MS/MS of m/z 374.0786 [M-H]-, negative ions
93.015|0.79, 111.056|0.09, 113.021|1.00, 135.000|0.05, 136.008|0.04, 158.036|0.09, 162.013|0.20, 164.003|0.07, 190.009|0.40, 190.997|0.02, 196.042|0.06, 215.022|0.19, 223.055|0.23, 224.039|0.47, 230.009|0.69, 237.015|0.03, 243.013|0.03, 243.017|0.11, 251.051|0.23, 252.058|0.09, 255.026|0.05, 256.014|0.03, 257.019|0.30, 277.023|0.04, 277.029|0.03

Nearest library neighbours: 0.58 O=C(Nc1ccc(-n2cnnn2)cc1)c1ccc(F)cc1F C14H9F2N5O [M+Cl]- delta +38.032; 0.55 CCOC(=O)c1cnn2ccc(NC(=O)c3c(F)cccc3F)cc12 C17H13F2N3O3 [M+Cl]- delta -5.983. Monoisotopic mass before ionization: 375.0853. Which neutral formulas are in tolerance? C11H15FN7O5P (+0.7 ppm), C18H15F2N3O2S (+1.5 ppm), C11H23FN3O4PS2 (+1.9 ppm), C12H20ClF2N3O4S (+7.4 ppm); 139 CHNOPSFCl formulas within 10 ppm. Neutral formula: C18H15F2N3O2S. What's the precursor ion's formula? C18H14F2N3O2S-. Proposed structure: CCCC(=O)Nc1nc2ccc(NC(=O)c3c(F)cccc3F)cc2s1. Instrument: Bruker timsTOF Pro 2. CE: 60 eV. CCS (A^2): 188.6.
